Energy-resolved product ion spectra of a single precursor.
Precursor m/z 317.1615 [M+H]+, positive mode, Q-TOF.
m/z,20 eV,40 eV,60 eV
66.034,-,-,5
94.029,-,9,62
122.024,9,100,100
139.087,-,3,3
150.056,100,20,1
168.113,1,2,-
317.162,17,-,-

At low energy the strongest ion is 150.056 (C8H8NO2+), but at high energy 122.024 (C6H4NO2+) outgrows it.
FORMULA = C16H20N4O3
SMILES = CCOc1ccc(C(=O)N2CCCC(c3nc(C)no3)C2)cn1
